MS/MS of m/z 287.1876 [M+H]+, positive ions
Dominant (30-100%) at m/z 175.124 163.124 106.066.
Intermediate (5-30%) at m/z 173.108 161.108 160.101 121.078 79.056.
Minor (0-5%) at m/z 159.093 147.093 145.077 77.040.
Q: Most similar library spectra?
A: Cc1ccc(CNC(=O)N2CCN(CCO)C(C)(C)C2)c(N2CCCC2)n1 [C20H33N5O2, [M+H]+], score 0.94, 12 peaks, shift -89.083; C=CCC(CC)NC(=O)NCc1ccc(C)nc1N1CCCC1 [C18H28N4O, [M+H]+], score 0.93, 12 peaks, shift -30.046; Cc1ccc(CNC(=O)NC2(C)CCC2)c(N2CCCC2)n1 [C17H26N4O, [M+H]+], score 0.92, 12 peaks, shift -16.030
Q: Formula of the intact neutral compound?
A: C16H22N4O
Q: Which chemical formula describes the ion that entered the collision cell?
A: C16H23N4O+
Q: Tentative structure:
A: O=C(NCC#CC)NCc1ccc(C)nc1N1CCCC1
Q: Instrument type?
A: Bruker timsTOF Pro 2
Q: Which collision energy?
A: 40 eV
